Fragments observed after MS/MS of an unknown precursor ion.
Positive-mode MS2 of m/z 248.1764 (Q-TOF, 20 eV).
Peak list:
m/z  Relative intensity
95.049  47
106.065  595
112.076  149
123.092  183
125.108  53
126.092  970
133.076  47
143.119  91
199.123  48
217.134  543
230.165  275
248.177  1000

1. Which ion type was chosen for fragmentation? [M+H]+
2. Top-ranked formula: C14H21N3O
3. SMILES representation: CNC(=O)C1CCCC1NC(C)c1ccccn1
